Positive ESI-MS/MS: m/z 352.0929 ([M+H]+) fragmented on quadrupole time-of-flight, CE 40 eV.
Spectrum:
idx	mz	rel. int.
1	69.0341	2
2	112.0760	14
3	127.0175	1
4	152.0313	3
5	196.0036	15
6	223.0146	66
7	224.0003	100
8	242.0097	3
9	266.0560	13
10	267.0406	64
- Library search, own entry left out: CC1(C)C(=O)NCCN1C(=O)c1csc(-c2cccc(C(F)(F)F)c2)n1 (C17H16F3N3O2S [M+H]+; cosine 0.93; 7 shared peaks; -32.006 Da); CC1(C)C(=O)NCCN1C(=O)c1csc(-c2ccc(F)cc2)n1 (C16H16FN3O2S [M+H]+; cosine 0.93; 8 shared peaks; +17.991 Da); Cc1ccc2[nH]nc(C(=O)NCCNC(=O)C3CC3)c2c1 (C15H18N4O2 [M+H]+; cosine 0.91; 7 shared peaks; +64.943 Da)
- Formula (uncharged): C16H15F2N3O2S
- Identify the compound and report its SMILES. CC1(C)C(=O)NCCN1C(=O)c1csc(-c2ccc(F)c(F)c2)n1
- Exam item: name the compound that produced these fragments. 4-[2-(3,4-difluorophenyl)-1,3-thiazole-4-carbonyl]-3,3-dimethylpiperazin-2-one
